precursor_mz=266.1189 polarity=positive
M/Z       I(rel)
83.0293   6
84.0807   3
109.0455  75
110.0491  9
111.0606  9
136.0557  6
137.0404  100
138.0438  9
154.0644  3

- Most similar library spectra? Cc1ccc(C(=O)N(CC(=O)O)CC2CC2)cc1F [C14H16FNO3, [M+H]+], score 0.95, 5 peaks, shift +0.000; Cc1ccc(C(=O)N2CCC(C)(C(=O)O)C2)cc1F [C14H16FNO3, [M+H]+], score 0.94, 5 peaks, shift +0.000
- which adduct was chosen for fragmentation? [M+H]+
- What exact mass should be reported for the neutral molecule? 265.1114
- Which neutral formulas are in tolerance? C14H16FNO3 (+0.8 ppm), C11H21Cl2N3 (+1.4 ppm), C11H17F2NO4 (-3.5 ppm), C17H15NO2 (+5.1 ppm), C12H16ClN5 (+8.3 ppm); 17 CHNOPSFCl formulas within 10 ppm
- From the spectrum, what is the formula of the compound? C14H16FNO3
- Formula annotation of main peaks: 137.0404 C8H6FO+; 136.0557 C8H7FN+; 111.0606 C7H8F+; 109.0455 C7H6F+; 84.0807 C5H10N+
- Hydrogen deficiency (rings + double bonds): 7
- Elucidated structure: CC(NC(=O)c1ccc(F)c(C)c1)(C(=O)O)C1CC1
- MS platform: Bruker timsTOF Pro 2
- Collision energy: 40 eV
- Collision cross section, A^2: 159.1
